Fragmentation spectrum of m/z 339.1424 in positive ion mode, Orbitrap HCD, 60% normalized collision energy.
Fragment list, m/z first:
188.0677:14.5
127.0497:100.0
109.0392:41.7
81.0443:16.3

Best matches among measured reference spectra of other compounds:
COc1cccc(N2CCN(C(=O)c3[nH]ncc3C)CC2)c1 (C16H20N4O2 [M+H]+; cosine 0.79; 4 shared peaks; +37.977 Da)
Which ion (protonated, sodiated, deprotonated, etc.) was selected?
[M+H]+
Possible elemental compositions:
C18H23FO3S (-0.2 ppm), C16H25F3S2 (+0.4 ppm), C16H17F3N4O (-1.0 ppm), C11H23N4O6P (-1.2 ppm), C13H27ClN4S2 (-4.3 ppm); 28 CHNOPSFCl formulas within 5 ppm
Neutral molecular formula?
C16H17F3N4O
Key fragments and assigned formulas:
188.0677 C9H9F3N+; 109.0392 C5H5N2O+; 81.0443 C4H5N2+
Compound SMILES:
Cc1ncc(C(=O)N2CCN(c3cccc(C(F)(F)F)c3)CC2)[nH]1
Best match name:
1-(2-methyl-1H-imidazole-4-carbonyl)-4-[3-(trifluoromethyl)phenyl]piperazine
